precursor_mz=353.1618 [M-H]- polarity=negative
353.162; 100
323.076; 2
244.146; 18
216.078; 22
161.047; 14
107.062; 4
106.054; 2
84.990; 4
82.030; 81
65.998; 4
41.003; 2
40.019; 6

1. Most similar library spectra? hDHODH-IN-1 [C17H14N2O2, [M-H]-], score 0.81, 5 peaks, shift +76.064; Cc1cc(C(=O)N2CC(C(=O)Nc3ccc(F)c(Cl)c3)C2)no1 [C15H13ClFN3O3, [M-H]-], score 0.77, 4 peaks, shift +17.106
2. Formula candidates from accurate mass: C19H22N4O3 (-0.3 ppm), C13H28Cl2N6O (-3.1 ppm), C18H26O7 (+3.5 ppm), C16H29ClF2N2S (-4.9 ppm); 27 CHNOPSFCl formulas within 5 ppm
3. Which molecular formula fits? C19H22N4O3
4. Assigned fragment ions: 244.146 C14H18N3O-, 216.078 C11H10N3O2-, 82.030 C4H4NO-
5. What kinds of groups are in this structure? amide, secondary amine, benzene ring, piperidine
6. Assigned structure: Cc1oncc1C(=O)Nc1ccc(NC(=O)C2CC23CCNCC3)cc1
7. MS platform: Orbitrap ID-X, MSn scans merged into one pseudo-MS2
8. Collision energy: merged NCE 20/40/45/60
